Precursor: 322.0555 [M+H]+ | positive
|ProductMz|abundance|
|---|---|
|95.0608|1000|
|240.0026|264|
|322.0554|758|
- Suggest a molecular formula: C14H16BrN3O
- Translate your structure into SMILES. Cn1ccnc1CN1CCOc2ccc(Br)cc2C1
- Which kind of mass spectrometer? Bruker timsTOF Pro 2
- Energy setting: 20 eV
- Collision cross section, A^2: 164.3
